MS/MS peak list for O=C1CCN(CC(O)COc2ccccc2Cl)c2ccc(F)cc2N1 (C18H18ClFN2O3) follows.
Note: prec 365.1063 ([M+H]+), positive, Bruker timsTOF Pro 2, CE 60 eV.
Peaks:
137.0516 (100, C7H6FN2+), 151.0676 (77), 177.0830 (42, C10H10FN2+), 110.0407 (42, C6H5FN+), 112.0565 (29, C6H7FN+), 150.0585 (22, C8H7FN2+), 124.0558 (20, C7H7FN+), 148.0565 (18, C9H7FN+), 149.0514 (16, C8H6FN2+), 163.0671 (14, C9H8FN2+), 153.0829 (13, C8H10FN2+)
